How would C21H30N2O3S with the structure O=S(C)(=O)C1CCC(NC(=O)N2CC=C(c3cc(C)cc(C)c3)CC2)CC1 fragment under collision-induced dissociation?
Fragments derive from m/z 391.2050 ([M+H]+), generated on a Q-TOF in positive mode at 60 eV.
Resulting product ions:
strong (>30%): 141.0707 142.0784 156.0940 157.1014
medium (5-30%): 81.0712 115.0551 119.0862 128.0629 129.0702 130.0782 145.1017 155.0859 159.1173 171.1175 185.0969
weak (<5%): 131.0854
CCS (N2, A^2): 207.0
